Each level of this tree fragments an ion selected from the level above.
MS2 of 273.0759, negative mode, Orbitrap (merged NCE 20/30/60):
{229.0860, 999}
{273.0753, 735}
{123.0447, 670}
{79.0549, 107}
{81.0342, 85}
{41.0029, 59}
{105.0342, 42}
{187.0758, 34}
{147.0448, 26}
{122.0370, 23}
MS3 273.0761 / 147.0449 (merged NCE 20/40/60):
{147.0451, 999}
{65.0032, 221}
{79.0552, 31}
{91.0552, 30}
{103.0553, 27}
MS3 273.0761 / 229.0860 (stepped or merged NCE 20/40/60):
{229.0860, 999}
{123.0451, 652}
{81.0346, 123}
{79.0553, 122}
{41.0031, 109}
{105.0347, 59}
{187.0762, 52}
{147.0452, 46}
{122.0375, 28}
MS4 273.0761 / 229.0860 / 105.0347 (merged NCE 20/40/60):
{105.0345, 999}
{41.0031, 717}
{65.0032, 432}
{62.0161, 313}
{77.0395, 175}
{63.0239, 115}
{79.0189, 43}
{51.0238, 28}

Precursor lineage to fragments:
C15H13O5-, minus CO2 gives C14H13O3-, minus C7H8O2 gives C7H5O-
adduct: [M-H]-
formula: C15H14O5
class: Benzenoids > Benzene and substituted derivatives > Diphenylethers
smiles: Cc1cc(O)cc(Oc2cc(C)c(C(=O)O)c(O)c2)c1
name: 10-deoxygerfelin
reported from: Aspergillus fumigatus
